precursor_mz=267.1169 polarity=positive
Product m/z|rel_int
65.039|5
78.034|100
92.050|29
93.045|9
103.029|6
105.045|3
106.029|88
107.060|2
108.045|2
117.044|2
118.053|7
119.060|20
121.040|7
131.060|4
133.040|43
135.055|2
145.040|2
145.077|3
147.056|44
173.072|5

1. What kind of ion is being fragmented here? [M+H]+
2. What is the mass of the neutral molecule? 266.1089
3. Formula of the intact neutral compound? C13H18N2O2S
4. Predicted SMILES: CCC1CN(c2ncccc2C(=O)OC)CCS1
5. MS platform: Bruker timsTOF Pro 2
6. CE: 60 eV
7. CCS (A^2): 155.7
